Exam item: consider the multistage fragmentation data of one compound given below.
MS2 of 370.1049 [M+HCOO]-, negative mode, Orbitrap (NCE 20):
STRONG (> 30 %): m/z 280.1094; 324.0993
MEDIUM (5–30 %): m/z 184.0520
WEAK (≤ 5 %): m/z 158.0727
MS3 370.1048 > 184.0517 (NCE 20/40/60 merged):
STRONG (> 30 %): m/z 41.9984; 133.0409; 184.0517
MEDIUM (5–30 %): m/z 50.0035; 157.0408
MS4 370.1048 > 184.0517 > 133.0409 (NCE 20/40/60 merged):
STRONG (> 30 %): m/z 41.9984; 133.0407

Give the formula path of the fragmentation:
C18H16N3O6- -(C8H10O5)-> C10H6N3O- -(C3HN)-> C7H5N2O-
Q: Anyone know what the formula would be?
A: C17H15N3O4
Q: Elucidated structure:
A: Cc1ccc(CC(=O)Nc2cccc(-n3ccc(C(=O)O)n3)c2)o1
